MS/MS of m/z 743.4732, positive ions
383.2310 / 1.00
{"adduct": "[2M+Na]+", "formula": "C21H32N2O3", "instrument": "Bruker timsTOF Pro 2", "collision_energy": "40 eV", "ccs": "284.2"}
